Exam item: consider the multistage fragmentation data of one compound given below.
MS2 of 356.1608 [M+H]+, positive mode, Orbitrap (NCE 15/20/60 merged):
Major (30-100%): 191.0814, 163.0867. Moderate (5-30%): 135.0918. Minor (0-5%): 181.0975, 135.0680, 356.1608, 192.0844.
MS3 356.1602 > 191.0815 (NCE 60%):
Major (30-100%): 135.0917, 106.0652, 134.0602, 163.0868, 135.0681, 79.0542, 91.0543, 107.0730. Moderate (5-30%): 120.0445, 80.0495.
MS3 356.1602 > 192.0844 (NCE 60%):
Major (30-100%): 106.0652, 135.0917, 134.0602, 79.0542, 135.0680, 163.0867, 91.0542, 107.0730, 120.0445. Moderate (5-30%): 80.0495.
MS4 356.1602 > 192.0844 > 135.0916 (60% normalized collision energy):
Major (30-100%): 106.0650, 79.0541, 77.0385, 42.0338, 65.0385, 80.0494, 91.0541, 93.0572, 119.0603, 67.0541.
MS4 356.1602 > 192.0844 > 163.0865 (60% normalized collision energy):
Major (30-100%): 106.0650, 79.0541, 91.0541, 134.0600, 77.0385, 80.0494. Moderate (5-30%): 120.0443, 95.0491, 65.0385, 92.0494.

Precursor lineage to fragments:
C19H22N3O4+ -(C9H11NO2)-> C10H11N2O2+
Formula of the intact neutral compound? C19H21N3O4. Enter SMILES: O=C(Cn1nc2c(cc1=O)CCCC2)NC(Cc1ccccc1)C(=O)O.
